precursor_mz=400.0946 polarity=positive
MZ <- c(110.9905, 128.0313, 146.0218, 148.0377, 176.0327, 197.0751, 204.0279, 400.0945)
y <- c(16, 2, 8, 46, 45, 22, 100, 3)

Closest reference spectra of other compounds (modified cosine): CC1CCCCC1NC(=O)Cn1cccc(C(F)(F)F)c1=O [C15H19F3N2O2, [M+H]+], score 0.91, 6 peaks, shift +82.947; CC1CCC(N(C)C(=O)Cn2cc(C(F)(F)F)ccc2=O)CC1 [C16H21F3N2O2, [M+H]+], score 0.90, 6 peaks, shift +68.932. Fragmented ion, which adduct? [M+H]+. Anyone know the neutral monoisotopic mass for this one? 399.0864. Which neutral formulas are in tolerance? C13H19ClF5NO5 (+0.3 ppm), C17H16F3N3O3S (+2.2 ppm), C17H13F4N3O4 (+7.8 ppm); 189 CHNOPSFCl formulas within 10 ppm. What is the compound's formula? C17H16F3N3O3S. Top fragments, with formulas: 176.0327 C7H5F3NO+, 148.0377 C6H5F3N+, 146.0218 C6H3F3N+. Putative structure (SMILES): c1(C(F)(F)F)ccc(=O)n(CC(=O)N2CCN(C(=O)c3cccs3)CC2)c1. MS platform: Bruker timsTOF Pro 2. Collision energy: 20/40/60 eV combined. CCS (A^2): 179.2.
